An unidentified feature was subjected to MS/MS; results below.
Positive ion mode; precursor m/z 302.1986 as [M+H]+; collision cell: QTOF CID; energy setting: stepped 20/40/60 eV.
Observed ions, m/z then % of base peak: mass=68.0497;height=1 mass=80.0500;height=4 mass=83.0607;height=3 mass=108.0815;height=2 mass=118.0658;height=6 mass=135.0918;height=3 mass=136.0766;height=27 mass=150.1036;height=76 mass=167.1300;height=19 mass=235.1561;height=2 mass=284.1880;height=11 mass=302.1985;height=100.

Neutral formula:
C16H23N5O
Best-matching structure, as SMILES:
CCc1nc2n(n1)CCCC2NC(=O)CCCn1cccc1
